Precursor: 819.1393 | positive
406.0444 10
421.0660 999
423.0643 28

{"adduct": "[2M+Na]+", "neutral_mass": "398.0759", "formula": "C20H18N2O3S2", "instrument": "Bruker timsTOF Pro 2", "collision_energy": "40 eV", "ccs": "271.4"}
